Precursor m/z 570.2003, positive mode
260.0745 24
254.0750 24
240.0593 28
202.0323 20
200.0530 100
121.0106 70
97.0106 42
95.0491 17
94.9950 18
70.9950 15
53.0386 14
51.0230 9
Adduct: [M+H]+
Candidate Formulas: C31H31N5O2S2 (+1.9 ppm), C19H32FN7O10S (+2.6 ppm), C23H38F2N3O5PS2 (-5.0 ppm), C20H33F2N7O6S2 (+5.0 ppm); 282 CHNOPSFCl formulas within 5 ppm
Formula: C31H31N5O2S2
Fragments: 260.0745 C14H14NO2S+, 254.0750 C14H12N3S+, 240.0593 C13H10N3S+, 202.0323 C11H8NOS+, 200.0530 C12H10NS+
Class: Anilides
Smiles: COCCCc1sc(-c2ccccc2)nc1C(=O)Nc1ccccc1-c1nc2cc(CN3CCCC3)cnc2s1
Instrument: Orbitrap ID-X, MSn scans merged into one pseudo-MS2
Collision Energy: merged NCE 20/30/40/60
